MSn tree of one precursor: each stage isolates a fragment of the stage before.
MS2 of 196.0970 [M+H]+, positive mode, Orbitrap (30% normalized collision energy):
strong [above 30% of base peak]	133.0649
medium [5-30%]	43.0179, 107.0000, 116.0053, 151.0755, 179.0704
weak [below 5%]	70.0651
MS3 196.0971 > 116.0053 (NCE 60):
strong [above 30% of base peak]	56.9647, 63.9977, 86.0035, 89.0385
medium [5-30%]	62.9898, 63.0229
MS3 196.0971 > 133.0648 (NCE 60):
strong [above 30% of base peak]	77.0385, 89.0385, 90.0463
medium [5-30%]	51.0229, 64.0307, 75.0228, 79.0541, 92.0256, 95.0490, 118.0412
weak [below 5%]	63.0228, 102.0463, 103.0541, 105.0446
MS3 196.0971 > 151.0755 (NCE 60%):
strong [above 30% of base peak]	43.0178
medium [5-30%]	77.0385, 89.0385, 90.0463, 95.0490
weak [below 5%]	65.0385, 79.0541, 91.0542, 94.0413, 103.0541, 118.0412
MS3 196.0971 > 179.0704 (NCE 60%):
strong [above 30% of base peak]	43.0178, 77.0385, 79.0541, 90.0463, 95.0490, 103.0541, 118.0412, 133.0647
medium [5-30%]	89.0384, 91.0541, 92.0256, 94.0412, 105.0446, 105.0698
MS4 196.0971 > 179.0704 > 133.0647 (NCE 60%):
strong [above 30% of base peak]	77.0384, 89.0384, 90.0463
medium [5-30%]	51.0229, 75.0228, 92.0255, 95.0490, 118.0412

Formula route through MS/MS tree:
C10H14NO3+ -(CH5NO2)-> C9H9O+
C10H14NO3+ -(CH3NO)-> C9H11O2+
C10H14NO3+ -(H3N)-> C10H11O3+ -(CH2O2)-> C9H9O+
FORMULA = C10H13NO3
CLASS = Carboxylic acids and derivatives
SMILES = COc1ccc(C(C)(N)C(=O)O)cc1
NAME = 2-amino-2-(4-methoxyphenyl)propanoic acid
